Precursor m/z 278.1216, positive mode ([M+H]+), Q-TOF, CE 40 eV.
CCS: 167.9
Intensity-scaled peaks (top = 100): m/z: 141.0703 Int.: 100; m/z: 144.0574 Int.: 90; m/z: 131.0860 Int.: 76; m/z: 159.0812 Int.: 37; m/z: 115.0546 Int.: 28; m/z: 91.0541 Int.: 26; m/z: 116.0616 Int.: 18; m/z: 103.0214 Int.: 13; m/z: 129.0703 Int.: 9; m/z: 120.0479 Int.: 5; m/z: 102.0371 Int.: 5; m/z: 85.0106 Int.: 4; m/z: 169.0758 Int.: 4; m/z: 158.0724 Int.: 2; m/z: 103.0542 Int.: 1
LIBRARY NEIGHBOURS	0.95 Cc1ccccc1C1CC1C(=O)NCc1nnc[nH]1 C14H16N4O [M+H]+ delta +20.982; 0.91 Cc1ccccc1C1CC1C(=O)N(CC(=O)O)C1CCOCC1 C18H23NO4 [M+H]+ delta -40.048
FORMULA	C15H19NO2S
SMILES	Cc1ccccc1C1CC1C(=O)NC1CCS(=O)C1
